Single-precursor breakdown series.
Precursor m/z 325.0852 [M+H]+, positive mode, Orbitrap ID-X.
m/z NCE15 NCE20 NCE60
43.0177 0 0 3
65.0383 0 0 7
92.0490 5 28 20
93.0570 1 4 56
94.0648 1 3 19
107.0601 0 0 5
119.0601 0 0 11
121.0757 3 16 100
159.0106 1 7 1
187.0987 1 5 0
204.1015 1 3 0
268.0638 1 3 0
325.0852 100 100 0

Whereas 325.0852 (C14H17N2O5S+) is the most intense fragment under gentle conditions, 121.0757 (C7H9N2+) prevails under harsh ones.
- Fragment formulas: 121.0757 C7H9N2+, 119.0601 C7H7N2+, 94.0648 C6H8N+, 93.0570 C6H7N+, 92.0490 C6H6N+
- Chemical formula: C14H16N2O5S
- Annotated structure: Cc1cc(S(=O)(=O)N(CC(=O)O)Cc2cccnc2)c(C)o1
